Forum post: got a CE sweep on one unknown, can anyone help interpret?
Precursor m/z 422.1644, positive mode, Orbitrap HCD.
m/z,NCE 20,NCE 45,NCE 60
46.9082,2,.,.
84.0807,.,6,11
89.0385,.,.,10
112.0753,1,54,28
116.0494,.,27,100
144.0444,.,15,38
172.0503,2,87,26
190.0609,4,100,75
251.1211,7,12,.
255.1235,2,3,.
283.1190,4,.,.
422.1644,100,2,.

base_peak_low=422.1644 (C22H24N5O2S+); base_peak_high=116.0494 (C8H6N+)
- Adduct: [M+H]+
- Peak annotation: 251.1211 C13H19N2OS+, 172.0503 C9H6N3O+, 144.0444 C9H6NO+, 116.0494 C8H6N+, 112.0753 C6H10NO+, 84.0807 C5H10N+
- Anyone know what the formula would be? C22H23N5O2S
- Molecular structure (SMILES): O=C(c1cc(-c2ccncc2)n[nH]1)N1CCC(C(=O)Nc2cccc(SC)c2)CC1
- What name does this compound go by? N-[3-(METHYLSULFANYL)PHENYL]-1-[5-(PYRIDIN-4-YL)-1H-PYRAZOLE-3-CARBONYL]PIPERIDINE-4-CARBOXAMIDE
